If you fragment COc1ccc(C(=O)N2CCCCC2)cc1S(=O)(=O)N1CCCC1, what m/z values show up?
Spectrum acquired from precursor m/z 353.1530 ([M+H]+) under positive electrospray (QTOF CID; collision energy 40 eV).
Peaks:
{160.113 | 100 C11H14N+; 188.108 | 81 C12H14NO+; 218.118 | 53 C13H16NO2+; 199.007 | 44 C8H7O4S+; 133.029 | 34 C8H5O2+; 268.064 | 32 C12H14NO4S+; 151.040 | 23; 135.045 | 20 C8H7O2+; 112.076 | 20 C6H10NO+; 353.156 | 16 C17H25N2O4S+; 190.123 | 12 C12H16NO+; 105.034 | 12 C7H5O+}
